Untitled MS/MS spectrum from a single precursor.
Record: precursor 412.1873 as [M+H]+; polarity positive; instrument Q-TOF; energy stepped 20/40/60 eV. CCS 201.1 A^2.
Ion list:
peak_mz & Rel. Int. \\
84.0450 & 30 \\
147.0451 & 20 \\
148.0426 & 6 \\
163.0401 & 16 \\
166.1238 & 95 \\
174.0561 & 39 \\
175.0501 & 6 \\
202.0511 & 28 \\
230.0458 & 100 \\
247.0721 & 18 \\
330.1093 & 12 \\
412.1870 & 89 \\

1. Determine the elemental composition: C22H25N3O5
2. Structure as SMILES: O=C(NC1CC(=O)N(C2CCCCC2)C1)c1ncoc1-c1ccc2c(c1)OCCO2
